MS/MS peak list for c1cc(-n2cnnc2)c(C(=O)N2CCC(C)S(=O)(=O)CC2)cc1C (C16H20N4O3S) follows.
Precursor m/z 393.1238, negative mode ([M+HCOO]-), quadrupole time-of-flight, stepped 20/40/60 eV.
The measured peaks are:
strong (>30%): 347.120 [C16H19N4O3S-]
medium (5-30%): 131.060 90.986 [C2H3O2S-]
weak (<5%): 320.109 [C15H18N3O3S-] 188.037 [C7H10NO3S-] 174.070
Collision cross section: 185.3
